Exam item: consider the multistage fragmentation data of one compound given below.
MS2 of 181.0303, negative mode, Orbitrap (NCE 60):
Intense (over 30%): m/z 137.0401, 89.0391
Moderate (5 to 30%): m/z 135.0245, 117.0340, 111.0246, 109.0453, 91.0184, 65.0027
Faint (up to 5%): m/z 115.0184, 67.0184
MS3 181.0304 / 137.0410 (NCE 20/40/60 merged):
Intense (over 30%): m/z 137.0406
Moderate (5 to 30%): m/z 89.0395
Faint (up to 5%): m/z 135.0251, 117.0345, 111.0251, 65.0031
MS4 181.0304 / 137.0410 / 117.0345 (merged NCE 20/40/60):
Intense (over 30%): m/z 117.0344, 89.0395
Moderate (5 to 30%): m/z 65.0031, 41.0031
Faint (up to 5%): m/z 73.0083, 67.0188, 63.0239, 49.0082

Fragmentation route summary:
C9H6FO3-, minus CO2 gives C8H6FO-, minus FH gives C8H5O-
adduct: [M-H]-
formula: C9H7FO3
smiles: O=C(O)C1Cc2cccc(F)c2O1
